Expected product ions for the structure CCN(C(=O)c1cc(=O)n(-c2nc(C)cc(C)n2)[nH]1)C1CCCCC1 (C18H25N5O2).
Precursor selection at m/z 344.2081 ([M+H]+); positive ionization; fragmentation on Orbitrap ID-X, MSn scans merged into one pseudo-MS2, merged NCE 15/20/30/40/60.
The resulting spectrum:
#1 42.0339 / 5
#2 54.0338 / 8
#3 55.0542 / 5
#4 68.0494 / 5
#5 79.0542 / 4
#6 81.0447 / 6
#7 95.0604 / 8
#8 96.0682 / 4
#9 123.0791 / 7
#10 125.0709 / 14
#11 134.0713 / 92
#12 161.0822 / 25
#13 189.0771 / 100
#14 262.1299 / 69
#15 344.2077 / 31
